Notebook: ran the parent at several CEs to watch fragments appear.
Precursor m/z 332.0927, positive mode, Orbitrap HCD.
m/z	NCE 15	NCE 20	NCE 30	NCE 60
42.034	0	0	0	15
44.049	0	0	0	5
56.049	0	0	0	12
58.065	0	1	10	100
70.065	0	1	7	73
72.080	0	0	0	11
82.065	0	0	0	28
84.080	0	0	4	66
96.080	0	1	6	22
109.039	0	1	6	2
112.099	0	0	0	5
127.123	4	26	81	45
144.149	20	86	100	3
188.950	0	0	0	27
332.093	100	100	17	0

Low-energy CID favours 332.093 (C14H20Cl2N3O2+), whereas high-energy CID favours 58.065 (C3H8N+).
1. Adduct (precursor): [M+H]+
2. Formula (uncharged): C14H19Cl2N3O2
3. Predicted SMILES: CN1CCN(C)C(CNC(=O)c2c(O)cc(Cl)cc2Cl)C1
